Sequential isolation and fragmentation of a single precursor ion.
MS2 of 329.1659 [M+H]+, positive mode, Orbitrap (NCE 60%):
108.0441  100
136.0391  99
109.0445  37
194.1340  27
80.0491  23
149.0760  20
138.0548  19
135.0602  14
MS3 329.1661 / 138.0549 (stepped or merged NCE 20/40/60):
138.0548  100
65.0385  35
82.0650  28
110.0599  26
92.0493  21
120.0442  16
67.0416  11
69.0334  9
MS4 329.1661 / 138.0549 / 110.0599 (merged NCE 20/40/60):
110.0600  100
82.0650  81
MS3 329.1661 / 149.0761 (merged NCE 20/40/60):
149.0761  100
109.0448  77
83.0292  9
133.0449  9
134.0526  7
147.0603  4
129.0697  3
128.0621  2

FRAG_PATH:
C19H22FN2O2+, minus C12H14FN gives C7H8NO2+, minus CO gives C6H8NO+
C19H22FN2O2+, minus C9H12N2O2 gives C10H10F+
formula: C19H21FN2O2
smiles: Cc1cc(=O)[nH]cc1C(=O)N1CCCC(c2ccc(F)cc2)CC1
